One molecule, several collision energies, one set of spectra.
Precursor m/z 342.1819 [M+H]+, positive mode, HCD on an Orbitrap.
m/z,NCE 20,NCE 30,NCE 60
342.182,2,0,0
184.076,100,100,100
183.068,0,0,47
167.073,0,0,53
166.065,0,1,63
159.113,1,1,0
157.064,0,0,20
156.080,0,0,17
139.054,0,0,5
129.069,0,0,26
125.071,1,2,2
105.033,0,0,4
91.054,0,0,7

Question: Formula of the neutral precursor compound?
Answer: C19H23N3O3
Question: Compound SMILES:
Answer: COCC(=O)N1CCN(C(=O)c2c[nH]cc2Cc2ccccc2)CC1
